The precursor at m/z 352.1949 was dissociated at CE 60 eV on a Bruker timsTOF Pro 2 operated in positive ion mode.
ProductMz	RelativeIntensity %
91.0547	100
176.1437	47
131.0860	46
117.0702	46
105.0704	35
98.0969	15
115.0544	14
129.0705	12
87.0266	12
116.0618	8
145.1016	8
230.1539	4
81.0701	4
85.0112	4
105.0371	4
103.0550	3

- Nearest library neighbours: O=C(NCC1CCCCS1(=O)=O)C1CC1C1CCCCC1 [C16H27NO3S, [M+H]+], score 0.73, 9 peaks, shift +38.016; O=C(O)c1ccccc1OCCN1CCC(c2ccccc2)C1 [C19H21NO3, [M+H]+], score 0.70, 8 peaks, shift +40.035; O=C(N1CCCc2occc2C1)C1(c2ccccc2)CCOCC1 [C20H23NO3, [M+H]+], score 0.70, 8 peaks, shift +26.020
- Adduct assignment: [M+H]+
- Formula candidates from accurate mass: C19H29NO3S (+2.3 ppm), C12H23F6N5 (+5.3 ppm), C18H32Cl2FN (-5.6 ppm); 33 CHNOPSFCl formulas within 10 ppm
- Assigned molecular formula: C19H29NO3S
- Which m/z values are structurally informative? 91.0547 = benzyl/tropylium
- Inferred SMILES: CC(C)CS(=O)(=O)CCC(=O)N1CCCC(c2ccccc2)CC1
